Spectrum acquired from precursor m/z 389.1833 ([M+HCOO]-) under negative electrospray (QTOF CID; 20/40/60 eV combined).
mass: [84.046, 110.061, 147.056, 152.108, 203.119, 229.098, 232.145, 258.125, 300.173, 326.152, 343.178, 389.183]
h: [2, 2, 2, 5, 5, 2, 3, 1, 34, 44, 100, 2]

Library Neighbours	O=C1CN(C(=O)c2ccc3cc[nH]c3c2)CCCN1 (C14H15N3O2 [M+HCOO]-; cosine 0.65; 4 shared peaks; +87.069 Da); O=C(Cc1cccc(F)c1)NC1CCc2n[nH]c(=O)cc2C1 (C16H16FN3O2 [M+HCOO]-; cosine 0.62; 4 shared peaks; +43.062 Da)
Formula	C18H24N4O3
Smiles	NC(=O)Nc1cccc(CNC(=O)C2CCCN(C(=O)C3CC3)C2)c1
